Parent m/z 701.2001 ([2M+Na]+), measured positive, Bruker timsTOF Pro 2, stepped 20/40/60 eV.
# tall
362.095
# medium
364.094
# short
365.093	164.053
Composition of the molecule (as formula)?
C18H17N3O2S
Substructure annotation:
methoxy; aniline nitrogen; thioether; benzene ring
Structure, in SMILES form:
COc1ccc(-c2nnc(CN3CCSc4ccccc43)o2)cc1
